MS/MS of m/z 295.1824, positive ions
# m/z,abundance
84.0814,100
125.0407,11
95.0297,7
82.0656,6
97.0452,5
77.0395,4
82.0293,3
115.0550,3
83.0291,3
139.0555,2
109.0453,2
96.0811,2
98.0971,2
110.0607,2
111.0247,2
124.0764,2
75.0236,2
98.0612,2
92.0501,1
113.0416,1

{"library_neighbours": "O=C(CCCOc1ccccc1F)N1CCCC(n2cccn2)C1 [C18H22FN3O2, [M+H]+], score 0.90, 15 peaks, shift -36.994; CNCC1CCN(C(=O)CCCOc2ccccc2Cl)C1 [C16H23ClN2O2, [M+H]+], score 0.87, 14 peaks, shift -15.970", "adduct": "[M+H]+", "candidate_formulas": "C17H27O2P (+0.9 ppm), C16H23FN2O2 (+2.6 ppm), C11H26N4O3S (+8.7 ppm), C13H27FN2O2S (-8.9 ppm); 14 CHNOPSFCl formulas within 10 ppm", "formula": "C16H23FN2O2", "fragments": "125.0407 C7H6FO+, 97.0452 C6H6F+, 95.0297 C6H4F+, 84.0814 C5H10N+, 82.0656 C5H8N+, 82.0293 C4H4NO+", "diagnostic_ions": "109.0453 = fluorobenzyl; 84.0814 = tetrahydropyridinium (piperidine type)", "smiles": "C(CCOc1ccccc1F)C(=O)N1CCCC(NC)C1", "instrument": "Bruker timsTOF Pro 2", "collision_energy": "60 eV", "ccs": "160.8"}
